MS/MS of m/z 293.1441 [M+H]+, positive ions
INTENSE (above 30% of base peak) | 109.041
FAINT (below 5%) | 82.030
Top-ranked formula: C14H20N4OS. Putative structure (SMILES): Cc1csc(CNC(=O)c2cnn(C(C)(C)C)c2C)n1. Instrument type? Bruker timsTOF Pro 2. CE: 40 eV. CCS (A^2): 173.7.
